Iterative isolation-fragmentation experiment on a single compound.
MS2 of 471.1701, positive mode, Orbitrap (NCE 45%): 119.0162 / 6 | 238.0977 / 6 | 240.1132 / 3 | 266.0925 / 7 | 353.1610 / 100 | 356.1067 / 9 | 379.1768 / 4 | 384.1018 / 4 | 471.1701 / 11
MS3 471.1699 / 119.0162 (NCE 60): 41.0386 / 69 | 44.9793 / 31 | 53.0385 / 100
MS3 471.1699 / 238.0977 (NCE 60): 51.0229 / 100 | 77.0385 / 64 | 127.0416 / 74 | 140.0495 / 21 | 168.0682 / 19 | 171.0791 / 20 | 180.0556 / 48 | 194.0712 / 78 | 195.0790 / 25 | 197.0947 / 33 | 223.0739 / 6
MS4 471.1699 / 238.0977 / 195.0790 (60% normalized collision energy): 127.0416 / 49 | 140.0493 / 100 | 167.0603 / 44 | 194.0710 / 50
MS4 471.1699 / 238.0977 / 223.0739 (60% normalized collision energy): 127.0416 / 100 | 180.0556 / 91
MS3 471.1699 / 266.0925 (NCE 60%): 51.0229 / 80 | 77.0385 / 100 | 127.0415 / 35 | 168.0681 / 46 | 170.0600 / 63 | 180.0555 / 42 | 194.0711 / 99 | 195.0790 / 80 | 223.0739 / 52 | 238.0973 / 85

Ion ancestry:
C23H27N4O5S+, minus C19H20N4O3 gives C4H7O2S+
C23H27N4O5S+, minus C9H15NO4S gives C14H12N3O+, minus CH3 gives C13H9N3O+
C23H27N4O5S+, minus C8H15NO3S gives C15H12N3O2+
Adduct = [M+H]+
Formula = C23H26N4O5S
Smiles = COc1ccc(-c2cc(C(=O)N3CCOCC3)c3c(C)nn(C4CCS(=O)(=O)C4)c3n2)cc1
